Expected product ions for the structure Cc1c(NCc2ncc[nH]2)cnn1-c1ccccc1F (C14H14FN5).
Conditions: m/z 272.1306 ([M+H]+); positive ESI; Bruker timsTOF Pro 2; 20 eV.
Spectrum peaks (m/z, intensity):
STRONG [30-100%]: 192.0935 [C10H11FN3+]
MEDIUM [5-30%]: 81.0451 [C4H5N2+]	175.0672 [C10H8FN2+]	204.0935 [C11H11FN3+]
WEAK [0-5%]: 191.0852 [C10H10FN3+]	272.1334 [C14H15FN5+]
Ion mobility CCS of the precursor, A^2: 163.0
